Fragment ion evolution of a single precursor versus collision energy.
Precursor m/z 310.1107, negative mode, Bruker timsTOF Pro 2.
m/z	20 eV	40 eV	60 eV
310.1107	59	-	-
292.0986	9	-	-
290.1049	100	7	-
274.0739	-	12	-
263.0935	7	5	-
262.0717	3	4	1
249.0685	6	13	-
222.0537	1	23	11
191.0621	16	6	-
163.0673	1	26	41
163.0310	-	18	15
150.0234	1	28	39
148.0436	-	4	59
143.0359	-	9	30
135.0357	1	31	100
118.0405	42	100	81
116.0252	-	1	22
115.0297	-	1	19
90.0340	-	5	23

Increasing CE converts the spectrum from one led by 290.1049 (C16H12N5O-) to one led by 135.0357 (C7H4FN2-).
Adduct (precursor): [M-H]-. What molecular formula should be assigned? C16H14FN5O. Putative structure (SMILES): O=C(Nc1c(F)cccc1NC1CC1)c1cnn2ncccc12.
